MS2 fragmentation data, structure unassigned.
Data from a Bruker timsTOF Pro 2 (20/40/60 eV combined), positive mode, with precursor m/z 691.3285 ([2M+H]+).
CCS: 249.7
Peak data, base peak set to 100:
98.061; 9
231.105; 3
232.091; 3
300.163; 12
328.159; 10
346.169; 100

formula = C17H20FN5O2
name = 1-(2-fluorophenyl)-N-(1-methyl-2-oxopyrrolidin-3-yl)-5-(propan-2-yl)-1H-1,2,4-triazole-3-carboxamide
smiles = CC(C)c1nc(C(=O)NC2CCN(C)C2=O)nn1-c1ccccc1F
